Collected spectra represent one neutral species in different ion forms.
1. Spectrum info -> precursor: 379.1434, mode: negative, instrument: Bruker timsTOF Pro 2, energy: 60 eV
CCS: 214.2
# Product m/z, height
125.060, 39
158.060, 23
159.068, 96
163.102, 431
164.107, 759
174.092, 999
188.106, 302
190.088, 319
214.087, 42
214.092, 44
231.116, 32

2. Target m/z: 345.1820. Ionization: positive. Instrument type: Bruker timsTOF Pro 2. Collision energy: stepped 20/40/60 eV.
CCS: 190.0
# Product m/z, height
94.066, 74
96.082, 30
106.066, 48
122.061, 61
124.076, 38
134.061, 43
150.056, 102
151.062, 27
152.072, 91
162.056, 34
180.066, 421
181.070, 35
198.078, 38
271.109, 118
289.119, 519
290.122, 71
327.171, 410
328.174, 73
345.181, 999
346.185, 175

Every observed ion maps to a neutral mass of 344.1740 from 379.1434 as [M+Cl]-; 344.1747 from 345.1820 as [M+H]+.
- what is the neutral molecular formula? C19H24N2O4
- Note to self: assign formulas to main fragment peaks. from the [M+Cl]- precursor, 190.088 C11H12NO2-, 174.092 C11H12NO-, 164.107 C10H14NO-
- Give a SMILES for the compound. CC(C)(C)c1cccc(NC(=O)c2coc(C3CCOCC3)n2)c1O
